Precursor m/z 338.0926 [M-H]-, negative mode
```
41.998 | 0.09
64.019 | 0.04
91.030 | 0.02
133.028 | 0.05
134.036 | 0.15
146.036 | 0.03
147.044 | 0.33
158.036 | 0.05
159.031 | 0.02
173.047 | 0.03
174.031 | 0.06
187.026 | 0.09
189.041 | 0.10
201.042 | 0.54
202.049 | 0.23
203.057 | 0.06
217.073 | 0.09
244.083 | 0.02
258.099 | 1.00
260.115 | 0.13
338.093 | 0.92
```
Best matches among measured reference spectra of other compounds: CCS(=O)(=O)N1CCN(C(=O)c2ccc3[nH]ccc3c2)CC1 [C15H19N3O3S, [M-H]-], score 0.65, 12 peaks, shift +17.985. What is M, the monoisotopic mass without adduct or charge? 339.1001. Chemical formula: C13H17N5O4S. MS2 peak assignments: 260.115 C12H14N5O2-; 258.099 C12H12N5O2-; 217.073 C10H9N4O2-; 202.049 C9H6N4O2-; 201.042 C9H5N4O2-; 189.041 C8H5N4O2-; 187.026 C8H3N4O2-; 134.036 C6H4N3O-. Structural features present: amide, sulfonamide, pyridine, piperazine, imidazole. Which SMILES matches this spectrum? CC1CN(C(=O)c2cnc3[nH]c(=O)[nH]c3c2)CCN1S(C)(=O)=O. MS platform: Orbitrap ID-X, MSn scans merged into one pseudo-MS2. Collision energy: stepped or merged NCE 20/40/45/60.
